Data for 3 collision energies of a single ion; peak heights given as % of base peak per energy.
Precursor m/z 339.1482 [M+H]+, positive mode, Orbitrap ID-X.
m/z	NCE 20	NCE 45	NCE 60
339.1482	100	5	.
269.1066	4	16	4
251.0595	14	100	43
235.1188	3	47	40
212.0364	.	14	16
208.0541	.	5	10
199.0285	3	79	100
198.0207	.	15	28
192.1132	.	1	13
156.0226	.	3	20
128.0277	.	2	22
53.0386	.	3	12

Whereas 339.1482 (C15H23N4O3S+) is the most intense fragment under gentle conditions, 199.0285 (C6H7N4O2S+) prevails under harsh ones.
1. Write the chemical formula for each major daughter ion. 269.1066 C11H17N4O2S+; 251.0595 C10H11N4O2S+; 235.1188 C11H15N4O2+; 199.0285 C6H7N4O2S+; 53.0386 C4H5+
2. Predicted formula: C15H22N4O3S
3. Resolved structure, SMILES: CC(=O)C(C)Sc1nc2c(c(=O)[nH]c(=O)n2C)n1CCC(C)C
